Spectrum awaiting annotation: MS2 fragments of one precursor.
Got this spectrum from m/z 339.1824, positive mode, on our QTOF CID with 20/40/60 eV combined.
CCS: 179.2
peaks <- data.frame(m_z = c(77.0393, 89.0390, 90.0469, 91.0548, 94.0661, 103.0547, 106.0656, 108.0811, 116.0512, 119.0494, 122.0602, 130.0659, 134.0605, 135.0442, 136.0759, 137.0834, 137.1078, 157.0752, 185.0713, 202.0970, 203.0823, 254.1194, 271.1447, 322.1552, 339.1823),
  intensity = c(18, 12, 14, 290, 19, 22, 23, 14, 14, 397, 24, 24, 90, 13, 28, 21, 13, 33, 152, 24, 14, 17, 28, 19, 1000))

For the [M+H]+ case the neutral comes to 339.1824 - 1.0073 = 338.1751 Da.
38 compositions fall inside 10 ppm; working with C19H22N4O2 (+2.5 ppm; RDBE 11).
What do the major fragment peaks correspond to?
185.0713 C11H9N2O+, loss of C8H14N2O
157.0752 C10H9N2+, loss of C9H14N2O2
134.0605 C8H8NO+, loss of C11H15N3O
119.0494 C8H7O+, loss of C11H16N4O
91.0548 C7H7+, loss of C12H16N4O2; benzyl/tropylium
Structure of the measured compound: N-[(2S,3R)-2-cyclopropyl-6-oxopiperidin-3-yl]-3-[(1H-imidazol-1-yl)methyl]benzamide, C19H22N4O2, O=C1CCC(NC(=O)c2cccc(Cn3ccnc3)c2)C(C2CC2)N1.
